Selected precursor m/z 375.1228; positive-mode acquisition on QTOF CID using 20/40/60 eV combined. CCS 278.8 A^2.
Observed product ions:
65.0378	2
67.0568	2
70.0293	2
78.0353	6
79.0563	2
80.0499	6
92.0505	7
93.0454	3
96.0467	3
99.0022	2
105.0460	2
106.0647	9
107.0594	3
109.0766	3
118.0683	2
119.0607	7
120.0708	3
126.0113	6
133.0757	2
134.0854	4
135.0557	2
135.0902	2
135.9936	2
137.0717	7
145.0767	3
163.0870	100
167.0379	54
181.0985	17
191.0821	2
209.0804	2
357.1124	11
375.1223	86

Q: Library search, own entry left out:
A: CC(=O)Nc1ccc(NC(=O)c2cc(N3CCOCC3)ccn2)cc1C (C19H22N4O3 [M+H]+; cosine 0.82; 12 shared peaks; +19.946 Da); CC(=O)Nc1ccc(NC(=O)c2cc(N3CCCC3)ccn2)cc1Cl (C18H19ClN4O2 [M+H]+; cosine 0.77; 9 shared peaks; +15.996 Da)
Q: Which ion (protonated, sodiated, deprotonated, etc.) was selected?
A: [M+H]+
Q: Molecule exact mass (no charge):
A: 374.1146
Q: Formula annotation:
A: C18H19ClN4O3
Q: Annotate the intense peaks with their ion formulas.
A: 357.1124 C18H18ClN4O2+; 167.0379 C8H8ClN2+; 163.0870 C9H11N2O+; 106.0647 C7H8N+; 92.0505 C6H6N+
Q: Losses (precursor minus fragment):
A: H2O (water) to 357.1124
Q: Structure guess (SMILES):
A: CC(=O)Nc1ccc(NC(=O)c2cc(N3CCOCC3)ccn2)cc1Cl
